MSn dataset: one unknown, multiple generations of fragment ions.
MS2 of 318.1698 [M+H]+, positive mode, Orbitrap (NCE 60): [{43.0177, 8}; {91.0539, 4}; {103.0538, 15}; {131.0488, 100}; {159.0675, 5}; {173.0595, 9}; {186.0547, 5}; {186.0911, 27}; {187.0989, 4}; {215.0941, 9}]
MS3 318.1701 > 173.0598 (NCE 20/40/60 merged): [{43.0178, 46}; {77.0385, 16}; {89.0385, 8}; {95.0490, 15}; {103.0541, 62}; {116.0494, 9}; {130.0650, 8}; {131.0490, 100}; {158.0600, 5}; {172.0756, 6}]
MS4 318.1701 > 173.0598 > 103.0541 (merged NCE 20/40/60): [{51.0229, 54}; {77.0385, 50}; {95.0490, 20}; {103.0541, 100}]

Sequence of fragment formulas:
C18H24NO4+ -(C7H15NO2)-> C11H9O2+ -(C3H2O2)-> C8H7+
1. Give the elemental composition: C18H23NO4
2. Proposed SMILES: CC(=O)C1=C(O)C(=O)N(CCCOC(C)C)C1c1ccccc1
